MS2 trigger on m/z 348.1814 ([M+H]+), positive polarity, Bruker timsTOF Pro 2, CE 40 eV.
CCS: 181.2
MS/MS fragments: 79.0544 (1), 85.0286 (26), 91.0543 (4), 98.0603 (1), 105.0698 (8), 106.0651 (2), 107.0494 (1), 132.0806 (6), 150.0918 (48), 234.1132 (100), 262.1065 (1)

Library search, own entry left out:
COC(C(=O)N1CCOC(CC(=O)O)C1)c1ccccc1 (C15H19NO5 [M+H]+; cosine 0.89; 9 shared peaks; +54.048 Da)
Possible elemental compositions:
C19H25NO5 (+2.5 ppm), C13H27F2NO7 (-4.1 ppm), C18H26N3O2P (-6.2 ppm), C14H23F2N5O3 (-8.0 ppm); 39 CHNOPSFCl formulas within 10 ppm
Neutral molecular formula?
C19H25NO5
Telltale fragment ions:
91.0543 = benzyl/tropylium
Connectivity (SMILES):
O=C(O)CC1CN(C(=O)C(OC2CCCC2)c2ccccc2)CCO1
